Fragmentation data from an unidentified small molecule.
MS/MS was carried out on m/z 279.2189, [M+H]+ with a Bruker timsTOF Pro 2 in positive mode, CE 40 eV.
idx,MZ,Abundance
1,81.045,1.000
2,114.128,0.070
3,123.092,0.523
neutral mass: 278.2107
precursor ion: C15H27N4O+
formula: C15H26N4O
smiles: c1cn(C(C)C)nc1CNC(=O)N1CC(CC)(CC)C1
